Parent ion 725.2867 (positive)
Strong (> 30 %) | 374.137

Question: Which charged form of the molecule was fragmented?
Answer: [2M+Na]+
Question: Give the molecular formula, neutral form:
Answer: C21H21NO4
Question: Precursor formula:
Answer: C42H42N2NaO8+
Question: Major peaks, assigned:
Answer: 374.137 C21H21NNaO4+
Question: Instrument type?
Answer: Bruker timsTOF Pro 2
Question: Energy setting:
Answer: 40 eV
Question: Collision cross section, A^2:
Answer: 265.9
